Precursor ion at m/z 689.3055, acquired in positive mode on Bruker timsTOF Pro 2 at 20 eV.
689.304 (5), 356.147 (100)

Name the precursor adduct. [2M+Na]+
Monoisotopic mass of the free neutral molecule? 333.1576
What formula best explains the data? C18H23NO5
Annotate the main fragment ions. 356.147 C18H23NNaO5+
